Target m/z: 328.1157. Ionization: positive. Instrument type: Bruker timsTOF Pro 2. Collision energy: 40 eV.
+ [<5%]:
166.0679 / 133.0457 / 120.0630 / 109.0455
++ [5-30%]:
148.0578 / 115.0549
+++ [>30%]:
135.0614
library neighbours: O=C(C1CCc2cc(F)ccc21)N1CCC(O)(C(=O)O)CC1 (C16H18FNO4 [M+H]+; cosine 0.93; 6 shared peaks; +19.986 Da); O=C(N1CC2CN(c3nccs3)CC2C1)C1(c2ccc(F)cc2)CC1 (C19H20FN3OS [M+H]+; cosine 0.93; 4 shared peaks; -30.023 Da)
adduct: [M+H]+
candidate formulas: C7H18F4N5O3P (+0.3 ppm), C16H16F3NO3 (+0.6 ppm), C11H14FN7O4 (-2.2 ppm), C13H17F4NO4 (-2.9 ppm); 54 CHNOPSFCl formulas within 10 ppm
formula: C16H16F3NO3
precursor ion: C16H17F3NO3+
smiles: O=C(O)C1CN(C(=O)C2CCc3cc(F)ccc32)CC1C(F)F
